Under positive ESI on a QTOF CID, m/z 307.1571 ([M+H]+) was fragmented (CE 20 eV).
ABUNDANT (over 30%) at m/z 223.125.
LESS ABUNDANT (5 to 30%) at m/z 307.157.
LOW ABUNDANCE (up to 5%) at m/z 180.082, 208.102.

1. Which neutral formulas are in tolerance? C17H23ClN2O (-0.2 ppm), C15H19FN4O2 (+2.0 ppm), C15H28ClO2P (-5.6 ppm), C10H22N6O3S (+7.9 ppm); 25 CHNOPSFCl formulas within 10 ppm
2. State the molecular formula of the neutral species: C15H19FN4O2
3. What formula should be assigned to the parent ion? C15H20FN4O2+
4. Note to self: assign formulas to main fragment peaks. 223.125 C12H16FN2O+, 208.102 C11H13FN2O+
5. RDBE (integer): 8
6. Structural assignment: COc1cc(F)ccc1N1CCN(Cc2nnc(C)o2)CC1
